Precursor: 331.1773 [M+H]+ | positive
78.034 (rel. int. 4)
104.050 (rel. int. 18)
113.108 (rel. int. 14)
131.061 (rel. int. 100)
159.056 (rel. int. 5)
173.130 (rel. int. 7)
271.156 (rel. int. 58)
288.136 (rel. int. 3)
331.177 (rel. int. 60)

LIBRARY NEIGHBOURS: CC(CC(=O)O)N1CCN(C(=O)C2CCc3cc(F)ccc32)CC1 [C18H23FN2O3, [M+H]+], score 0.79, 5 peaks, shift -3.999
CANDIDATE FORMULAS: C17H22N4O3 (+2.5 ppm), C15H19FN8 (-5.0 ppm), C16H26O7 (+6.6 ppm); 39 CHNOPSFCl formulas within 10 ppm
FORMULA: C17H22N4O3
FRAGMENTS: 271.156 C15H19N4O+, 131.061 C8H7N2+, 113.108 C6H13N2+
NEUTRAL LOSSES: C2H4O2 (acetic acid) to 271.156
SMILES: CC(CC(=O)O)N1CCN(C(=O)Cc2cnn3ccccc23)CC1
INSTRUMENT: Bruker timsTOF Pro 2
COLLISION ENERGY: stepped 20/40/60 eV
CCS: 173.6
